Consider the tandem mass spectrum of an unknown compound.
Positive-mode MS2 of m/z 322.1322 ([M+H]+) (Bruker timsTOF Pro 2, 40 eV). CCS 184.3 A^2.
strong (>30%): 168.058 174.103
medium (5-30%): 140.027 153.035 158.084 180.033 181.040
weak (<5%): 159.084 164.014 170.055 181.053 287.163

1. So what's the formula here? C16H20ClN3O2
2. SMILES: c1(C2CCOCC2)nc(CNc2ccc(CC)c(Cl)c2)no1
